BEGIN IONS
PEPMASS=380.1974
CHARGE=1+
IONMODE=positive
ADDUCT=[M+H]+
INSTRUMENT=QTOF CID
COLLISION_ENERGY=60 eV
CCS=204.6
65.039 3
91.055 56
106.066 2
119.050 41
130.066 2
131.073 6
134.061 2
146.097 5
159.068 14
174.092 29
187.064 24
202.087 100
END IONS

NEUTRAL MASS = 379.1896
PRECURSOR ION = C22H26N3O3+
FRAGMENTS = 202.087 C12H12NO2+; 187.064 C11H9NO2+; 174.092 C11H12NO+; 119.050 C8H7O+; 91.055 C7H7+
DIAGNOSTIC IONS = 91.055 = benzyl/tropylium
FORMULA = C22H25N3O3
RDBE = 12
GROUPS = amide; lactam; benzene ring
SMILES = CCNC(=O)c1cccc(CNC(=O)c2ccc3c(c2)C(C)(C)C(=O)N3C)c1
